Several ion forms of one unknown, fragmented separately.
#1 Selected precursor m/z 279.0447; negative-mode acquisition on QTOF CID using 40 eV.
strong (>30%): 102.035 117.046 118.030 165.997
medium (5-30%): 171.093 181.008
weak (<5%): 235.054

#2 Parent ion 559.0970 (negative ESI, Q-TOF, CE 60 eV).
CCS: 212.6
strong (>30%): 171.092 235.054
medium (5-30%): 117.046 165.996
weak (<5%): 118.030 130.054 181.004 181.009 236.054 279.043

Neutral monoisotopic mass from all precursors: 280.0520 from 279.0447 as [M-H]-, 280.0521 from 559.0970 as [2M-H]-.
Formula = C12H12N2O4S
Fragments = from the [2M-H]- precursor, 235.054 C11H11N2O2S-; 165.996 C7H4NO2S-
Smiles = c1cc(S(=O)(=O)N2CCC(C(=O)O)C2)ccc1C#N
